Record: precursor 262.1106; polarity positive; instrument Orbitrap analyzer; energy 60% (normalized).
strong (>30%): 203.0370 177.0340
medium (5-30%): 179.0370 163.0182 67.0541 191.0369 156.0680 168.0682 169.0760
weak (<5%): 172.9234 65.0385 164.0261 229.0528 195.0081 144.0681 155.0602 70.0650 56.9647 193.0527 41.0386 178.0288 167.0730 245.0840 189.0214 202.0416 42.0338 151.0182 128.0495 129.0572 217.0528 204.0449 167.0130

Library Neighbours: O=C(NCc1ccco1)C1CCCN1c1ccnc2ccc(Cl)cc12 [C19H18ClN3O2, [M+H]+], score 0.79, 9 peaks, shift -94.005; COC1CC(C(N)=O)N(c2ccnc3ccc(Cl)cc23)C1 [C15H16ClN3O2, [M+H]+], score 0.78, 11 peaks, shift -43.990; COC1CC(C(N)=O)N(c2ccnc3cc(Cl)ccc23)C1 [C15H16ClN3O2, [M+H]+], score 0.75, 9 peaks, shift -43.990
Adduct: [M+H]+
Candidate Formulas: C14H16ClN3 (+0.2 ppm), C9H13F2N5O2 (-1.6 ppm), C8H17F2NO6 (+3.6 ppm), C12H20FNS2 (+4.6 ppm); 8 CHNOPSFCl formulas within 5 ppm
Formula: C14H16ClN3
Fragments: 203.0370 C11H8ClN2+, 191.0369 C10H8ClN2+, 179.0370 C9H8ClN2+, 163.0182 C9H6ClN+, 67.0541 C5H7+
Groups: primary amine; benzene ring; pyridine; aryl chloride
Smiles: NC(CNc1ccnc2cc(Cl)ccc12)C1CC1
